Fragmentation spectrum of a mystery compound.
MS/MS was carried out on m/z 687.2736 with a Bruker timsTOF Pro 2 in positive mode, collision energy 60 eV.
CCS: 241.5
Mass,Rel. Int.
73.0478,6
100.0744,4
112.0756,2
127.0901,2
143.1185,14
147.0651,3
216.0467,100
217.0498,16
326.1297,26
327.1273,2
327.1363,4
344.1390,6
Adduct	[2M+H]+
Formula	C18H18FN3O3
Rdbe	11
Smiles	O=C1CCCC(CNC(=O)c2ccc(Oc3ccc(F)cc3)nc2)N1
